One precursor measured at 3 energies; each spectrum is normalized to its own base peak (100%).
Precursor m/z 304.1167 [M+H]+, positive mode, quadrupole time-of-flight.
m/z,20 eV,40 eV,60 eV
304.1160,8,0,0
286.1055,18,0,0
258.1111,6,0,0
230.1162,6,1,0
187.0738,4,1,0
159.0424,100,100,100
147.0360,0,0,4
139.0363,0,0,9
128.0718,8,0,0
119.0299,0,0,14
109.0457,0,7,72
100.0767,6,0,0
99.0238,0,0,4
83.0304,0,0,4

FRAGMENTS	286.1055 C14H15F3NO2+, 159.0424 C8H6F3+
FORMULA	C14H16F3NO3
SMILES	CN(Cc1cccc(C(F)(F)F)c1)C(=O)C(C)(C)C(=O)O
